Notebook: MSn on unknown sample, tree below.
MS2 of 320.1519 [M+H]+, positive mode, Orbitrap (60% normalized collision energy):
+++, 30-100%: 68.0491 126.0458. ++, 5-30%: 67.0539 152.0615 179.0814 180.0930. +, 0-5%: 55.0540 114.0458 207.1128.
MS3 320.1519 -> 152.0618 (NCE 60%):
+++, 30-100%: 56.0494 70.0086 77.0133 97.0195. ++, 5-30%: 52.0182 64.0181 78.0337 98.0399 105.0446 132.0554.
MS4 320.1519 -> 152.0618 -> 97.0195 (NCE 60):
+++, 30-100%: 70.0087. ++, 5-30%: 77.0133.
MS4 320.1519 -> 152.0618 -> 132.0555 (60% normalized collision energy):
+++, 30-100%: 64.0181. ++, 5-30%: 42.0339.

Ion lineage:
C15H19FN5O2+ -(C8H12N2O2)-> C7H7FN3+ -(C3H5N)-> C4H2FN2+
C15H19FN5O2+ -(C8H12N2O2)-> C7H7FN3+ -(FH)-> C7H6N3+
Q: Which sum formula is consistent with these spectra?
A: C15H18FN5O2
Q: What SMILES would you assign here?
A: C1CN(c2ncncc2F)CCC1N1CC(=O)N(C2CC2)C1=O
Q: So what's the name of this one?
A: 3-cyclopropyl-1-[1-(5-fluoropyrimidin-4-yl)piperidin-4-yl]imidazolidine-2,4-dione
